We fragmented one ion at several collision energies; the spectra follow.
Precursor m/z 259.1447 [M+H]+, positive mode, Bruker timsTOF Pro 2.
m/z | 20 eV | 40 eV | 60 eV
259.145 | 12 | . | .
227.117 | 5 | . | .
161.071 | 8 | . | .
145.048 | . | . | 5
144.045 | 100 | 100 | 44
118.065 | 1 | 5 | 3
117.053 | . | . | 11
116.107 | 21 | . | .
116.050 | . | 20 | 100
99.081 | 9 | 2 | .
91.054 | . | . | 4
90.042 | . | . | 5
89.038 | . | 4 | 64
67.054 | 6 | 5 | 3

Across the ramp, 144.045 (C9H6NO+) is the base peak at the low end and 116.050 (C8H6N+) at the high end.
Major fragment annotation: 144.045 C9H6NO+; 116.107 C6H14NO+; 116.050 C8H6N+. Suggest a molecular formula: C15H18N2O2. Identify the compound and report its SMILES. COCC(NC(=O)c1c[nH]c2ccccc12)C1CC1.
